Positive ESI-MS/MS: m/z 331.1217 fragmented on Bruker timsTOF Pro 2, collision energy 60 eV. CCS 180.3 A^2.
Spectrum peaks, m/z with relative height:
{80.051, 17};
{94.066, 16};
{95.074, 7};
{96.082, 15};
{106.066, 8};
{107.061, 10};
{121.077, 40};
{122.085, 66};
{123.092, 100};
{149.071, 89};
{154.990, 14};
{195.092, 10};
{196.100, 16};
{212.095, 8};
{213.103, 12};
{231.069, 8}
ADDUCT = [M+H]+
FRAGMENTS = 196.100 C13H12N2+; 149.071 C8H9N2O+; 123.092 C7H11N2+; 122.085 C7H10N2+; 94.066 C6H8N+
FORMULA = C18H19ClN2O2
RDBE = 10
GROUPS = amide; benzene ring; pyridine; aryl chloride
SMILES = Cc1ccc(NC(=O)c2c(Cl)cccc2OCC2CC2)c(C)n1
NAME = 2-chloro-6-(cyclopropylmethoxy)-N-(2,6-dimethylpyridin-3-yl)benzamide
